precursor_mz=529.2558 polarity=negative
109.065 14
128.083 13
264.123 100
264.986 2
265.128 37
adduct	[2M-H]-
formula	C14H19NO4
precursor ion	C28H37N2O8-
fragments	264.123 C14H18NO4-, 109.065 C7H9O-
smiles	C1CCC(C(=O)O)CN1C(=O)CCc1ccc(C)o1
instrument	Bruker timsTOF Pro 2
collision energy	20/40/60 eV combined
ccs	229.2
